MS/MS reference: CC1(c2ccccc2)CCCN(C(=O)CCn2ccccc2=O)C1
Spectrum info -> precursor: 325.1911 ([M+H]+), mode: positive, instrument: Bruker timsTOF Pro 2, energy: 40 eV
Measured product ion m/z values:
(96.044, 100)[C5H6NO+] (230.154, 64)[C15H20NO+] (176.144, 49)[C12H18N+] (91.054, 46)[C7H7+] (150.055, 38)[C8H8NO2+] (117.070, 26)[C9H9+] (98.097, 20)[C6H12N+] (159.117, 15)[C12H15+] (105.070, 14)[C8H9+] (81.070, 8)[C6H9+]
CCS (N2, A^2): 173.6
